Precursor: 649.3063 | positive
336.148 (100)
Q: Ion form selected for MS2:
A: [2M+Na]+
Q: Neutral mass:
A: 313.1590
Q: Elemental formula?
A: C18H20FN3O
Q: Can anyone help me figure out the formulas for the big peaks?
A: 336.148 C18H20FN3NaO+
Q: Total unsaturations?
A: 10
Q: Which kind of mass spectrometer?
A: Bruker timsTOF Pro 2
Q: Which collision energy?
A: 40 eV
Q: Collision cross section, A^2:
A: 235.9
